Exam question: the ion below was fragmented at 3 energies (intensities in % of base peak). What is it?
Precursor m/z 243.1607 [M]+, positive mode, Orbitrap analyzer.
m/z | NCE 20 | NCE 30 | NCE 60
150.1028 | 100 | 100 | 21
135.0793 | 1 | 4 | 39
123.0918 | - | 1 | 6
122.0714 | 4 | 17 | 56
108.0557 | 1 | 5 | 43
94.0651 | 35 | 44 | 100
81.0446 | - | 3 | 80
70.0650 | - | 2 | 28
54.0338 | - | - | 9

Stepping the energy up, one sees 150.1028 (C8H12N3+) lose its lead to 94.0651 (C6H8N+).
FORMULA: C14H19N4+
SMILES: c1(C[n+]2ccccc2C)cnc(CCC)nc1N
NAME: amprolium
